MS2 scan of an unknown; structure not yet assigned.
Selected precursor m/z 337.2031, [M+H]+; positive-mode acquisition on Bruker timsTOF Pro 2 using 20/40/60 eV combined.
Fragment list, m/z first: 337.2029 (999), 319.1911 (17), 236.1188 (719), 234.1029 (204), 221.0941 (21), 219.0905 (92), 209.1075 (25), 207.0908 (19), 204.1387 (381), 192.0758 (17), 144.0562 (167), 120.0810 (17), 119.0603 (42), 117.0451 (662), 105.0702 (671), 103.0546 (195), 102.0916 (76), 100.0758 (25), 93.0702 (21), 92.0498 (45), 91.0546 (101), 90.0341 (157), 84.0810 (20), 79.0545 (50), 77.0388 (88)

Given [M+H]+, one obtains M = 337.2031 - 1.0073 = 336.1958 Da.
Entry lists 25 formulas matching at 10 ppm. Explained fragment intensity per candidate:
C17H25FN4O2 -1.0 ppm, 71%
C20H24N4O +2.4 ppm, 97%
C10H22F2N10O +3.6 ppm, 68%
C13H21FN10 +7.0 ppm, 84%
C17H28N4OS -7.6 ppm, 71%
m/z 319.1911: C20H23N4+ (C20H24N4O); unassigned (C13H21FN10).
Best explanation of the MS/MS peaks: C20H24N4O (+2.4 ppm, RDBE 11).
Annotated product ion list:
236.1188 C15H14N3+, loss of C5H11NO
234.1029 C15H12N3+, loss of C5H13NO
204.1387 C13H18NO+, loss of C7H7N3
144.0562 C8H6N3+, loss of C12H19NO
117.0451 C7H5N2+, loss of C13H20N2O
105.0702 C8H9+, loss of C12H16N4O
103.0546 C8H7+, loss of C12H18N4O
Final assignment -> 2-{[(2-{[2-(hydroxymethyl)pyrrolidin-1-yl]methyl}phenyl)methyl]amino}-6-methylpyridine-3-carbonitrile, C20H24N4O, Cc1ccc(C#N)c(NCc2ccccc2CN2CCCC2CO)n1
